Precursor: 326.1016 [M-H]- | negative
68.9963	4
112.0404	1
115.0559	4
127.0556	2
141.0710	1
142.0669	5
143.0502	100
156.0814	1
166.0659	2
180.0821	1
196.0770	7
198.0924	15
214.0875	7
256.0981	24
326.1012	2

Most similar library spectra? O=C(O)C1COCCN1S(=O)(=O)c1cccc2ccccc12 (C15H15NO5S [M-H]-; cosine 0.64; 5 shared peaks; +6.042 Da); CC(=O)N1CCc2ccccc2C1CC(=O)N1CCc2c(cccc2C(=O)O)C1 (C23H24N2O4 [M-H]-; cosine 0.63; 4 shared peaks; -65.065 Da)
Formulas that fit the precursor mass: C19H18FNOS (-1.3 ppm), C16H16F3NO3 (+2.0 ppm), C14H15F6NO (+9.5 ppm); 54 CHNOPSFCl formulas within 10 ppm
Write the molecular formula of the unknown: C16H16F3NO3
Translate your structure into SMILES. CC(O)(CNC(=O)COc1ccc2ccccc2c1)C(F)(F)F
Which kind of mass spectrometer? Bruker timsTOF Pro 2
Collision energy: stepped 20/40/60 eV
Collision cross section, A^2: 171.9
